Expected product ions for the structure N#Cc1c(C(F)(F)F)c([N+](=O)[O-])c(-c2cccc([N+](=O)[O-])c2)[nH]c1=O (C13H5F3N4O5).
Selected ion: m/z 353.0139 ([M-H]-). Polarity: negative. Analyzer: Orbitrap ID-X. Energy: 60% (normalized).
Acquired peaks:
strong (>30%): 65.9983 261.0270 [C13H4F3N2O-]
medium (5-30%): 114.0348 142.0296 193.0203 213.0264 233.0324 [C12H4F3N2-]
weak (<5%): 41.9983 [CNO-] 210.0304 [C11H4N3O2-] 238.0250 [C12H4N3O3-] 260.0192 306.0120 [C13H3F3N3O3-]
